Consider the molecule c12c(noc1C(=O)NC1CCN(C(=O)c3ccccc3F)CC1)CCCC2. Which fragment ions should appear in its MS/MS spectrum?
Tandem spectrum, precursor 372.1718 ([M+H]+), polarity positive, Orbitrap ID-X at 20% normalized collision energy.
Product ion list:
mz,intensity
84.0808,5
123.0241,84
206.0978,100
232.1447,6
372.1717,94
